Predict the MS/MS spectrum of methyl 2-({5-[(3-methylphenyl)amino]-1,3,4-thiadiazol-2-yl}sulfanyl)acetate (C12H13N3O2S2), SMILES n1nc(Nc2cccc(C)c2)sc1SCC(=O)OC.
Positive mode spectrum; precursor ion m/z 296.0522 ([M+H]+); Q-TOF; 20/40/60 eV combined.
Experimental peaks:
strong (>30%): 91.0544 132.0685 150.0378 264.0268 296.0528
medium (5-30%): 106.0651 118.0619 123.0265 131.0618 134.0607 152.0346 160.0877 164.0406 188.0826 222.0160 266.0231
Ion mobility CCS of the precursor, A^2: 165.4
